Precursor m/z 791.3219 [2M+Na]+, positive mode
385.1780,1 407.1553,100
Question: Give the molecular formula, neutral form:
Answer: C19H23F3N2O3
Question: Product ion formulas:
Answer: 407.1553 C19H23F3N2NaO3+
Question: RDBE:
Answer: 8
Question: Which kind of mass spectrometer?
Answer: Bruker timsTOF Pro 2
Question: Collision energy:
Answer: 20/40/60 eV combined
Question: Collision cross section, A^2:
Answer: 265.8
